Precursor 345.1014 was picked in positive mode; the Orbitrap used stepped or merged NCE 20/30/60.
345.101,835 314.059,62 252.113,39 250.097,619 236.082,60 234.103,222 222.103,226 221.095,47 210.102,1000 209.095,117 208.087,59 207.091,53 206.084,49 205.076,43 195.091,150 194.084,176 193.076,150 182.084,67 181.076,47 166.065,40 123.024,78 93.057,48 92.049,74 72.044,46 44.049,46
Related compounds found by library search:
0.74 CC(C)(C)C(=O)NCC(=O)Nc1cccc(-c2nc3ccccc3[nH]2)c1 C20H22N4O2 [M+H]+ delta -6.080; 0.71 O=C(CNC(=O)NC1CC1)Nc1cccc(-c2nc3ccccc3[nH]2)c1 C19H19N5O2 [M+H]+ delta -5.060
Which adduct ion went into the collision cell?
[M+H]+
Formulas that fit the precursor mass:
C16H16N4O3S (-0.5 ppm), C10H22Cl2N6OS (-3.4 ppm), C17H17N2O4P (+4.4 ppm); 45 CHNOPSFCl formulas within 5 ppm
What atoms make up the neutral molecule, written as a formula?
C16H16N4O3S
Fragment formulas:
250.097 C15H12N3O+, 222.103 C14H12N3+, 210.102 C13H12N3+
Connectivity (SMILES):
CNS(=O)(=O)CC(=O)Nc1ccc(-n2ncc3ccccc32)cc1
